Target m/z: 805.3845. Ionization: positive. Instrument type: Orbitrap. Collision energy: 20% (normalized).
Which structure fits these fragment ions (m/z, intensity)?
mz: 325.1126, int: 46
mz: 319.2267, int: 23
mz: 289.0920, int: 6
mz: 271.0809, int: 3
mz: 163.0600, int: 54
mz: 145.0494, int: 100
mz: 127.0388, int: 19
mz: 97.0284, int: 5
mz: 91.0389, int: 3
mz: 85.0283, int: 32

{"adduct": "[M+H]+", "formula": "C38H60O18", "class": "Lipids and lipid-like molecules > Prenol lipids", "smiles": "C=C1CC23CCC4C(C)(C(=O)O)CCCC4(C)C2CCC1(OC1OC(CO)C(O)C(OC2OC(CO)C(O)C(O)C2O)C1OC1OC(CO)C(O)C(O)C1O)C3", "name": "Rebaudioside B"}
